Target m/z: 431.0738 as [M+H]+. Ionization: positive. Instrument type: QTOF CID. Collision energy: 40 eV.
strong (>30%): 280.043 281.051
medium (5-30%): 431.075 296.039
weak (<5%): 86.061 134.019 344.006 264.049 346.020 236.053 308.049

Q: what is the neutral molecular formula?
C20H18N2O5S2
In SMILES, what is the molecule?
O=C(O)c1cccc(-c2nc(-c3ccc(S(=O)(=O)N4CCOCC4)cc3)cs2)c1
Title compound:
3-{4-[4-(morpholine-4-sulfonyl)phenyl]-1,3-thiazol-2-yl}benzoic acid
